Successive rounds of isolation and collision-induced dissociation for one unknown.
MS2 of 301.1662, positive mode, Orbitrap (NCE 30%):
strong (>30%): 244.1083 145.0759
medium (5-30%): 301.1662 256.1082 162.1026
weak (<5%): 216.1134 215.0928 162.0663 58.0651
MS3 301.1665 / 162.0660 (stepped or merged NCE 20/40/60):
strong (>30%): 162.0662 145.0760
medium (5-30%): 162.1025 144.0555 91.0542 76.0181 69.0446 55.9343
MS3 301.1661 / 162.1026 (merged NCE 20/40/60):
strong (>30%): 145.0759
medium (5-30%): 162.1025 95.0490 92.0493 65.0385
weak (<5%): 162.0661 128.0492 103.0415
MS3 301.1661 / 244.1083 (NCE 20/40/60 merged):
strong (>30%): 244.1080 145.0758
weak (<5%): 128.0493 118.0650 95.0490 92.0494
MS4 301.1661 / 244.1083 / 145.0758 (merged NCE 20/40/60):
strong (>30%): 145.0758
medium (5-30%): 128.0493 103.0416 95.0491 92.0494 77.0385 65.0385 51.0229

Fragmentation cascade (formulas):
C16H21N4O2+, minus C7H9NO2 gives C9H12N3+
C16H21N4O2+, minus C3H7N gives C13H14N3O2+, minus C4H5NO2 gives C9H9N2+
ADDUCT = [M+H]+
FORMULA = C16H20N4O2
SMILES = CCN1CC(C(=O)NCc2nc3ccccc3n2C)CC1=O
NAME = 1-ethyl-N-[(1-methyl-1H-1,3-benzodiazol-2-yl)methyl]-5-oxopyrrolidine-3-carboxamide
